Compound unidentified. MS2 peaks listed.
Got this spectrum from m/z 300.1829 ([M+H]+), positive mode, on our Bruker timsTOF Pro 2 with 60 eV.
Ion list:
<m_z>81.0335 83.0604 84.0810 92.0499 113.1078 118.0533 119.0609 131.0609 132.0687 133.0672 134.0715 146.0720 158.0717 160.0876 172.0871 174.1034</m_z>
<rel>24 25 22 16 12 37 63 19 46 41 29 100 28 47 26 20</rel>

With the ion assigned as [M+H]+, the free molecule has mass 300.1829 - 1.0073 = 299.1756.
Of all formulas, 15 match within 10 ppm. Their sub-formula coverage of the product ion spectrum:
C13H22FN5O2 -0.4 ppm, 57%
C14H26N3O2P -2.1 ppm, 49%
C16H21N5O +3.4 ppm, 93%
C11H27FN3O3P -6.0 ppm, 28%
C13H25N5OS -7.9 ppm, 57%
Final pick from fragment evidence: C16H21N5O, at +3.4 ppm, RDBE 9.
Main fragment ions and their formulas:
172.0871 C10H10N3+, loss of C6H12N2O
160.0876 C9H10N3+, loss of C7H12N2O
158.0717 C9H8N3+, loss of C7H14N2O
146.0720 C8H8N3+, loss of C8H14N2O
134.0715 C7H8N3+, loss of C9H14N2O
119.0609 C7H7N2+, loss of C9H15N3O
118.0533 C7H6N2+, loss of C9H16N3O
Name: 4-(1H-1,3-benzodiazol-2-yl)-N-cyclopropyl-1,4-diazepane-1-carboxamide; Formula: C16H21N5O; SMILES: C(=O)(NC1CC1)N1CCCN(c2nc3ccccc3[nH]2)CC1
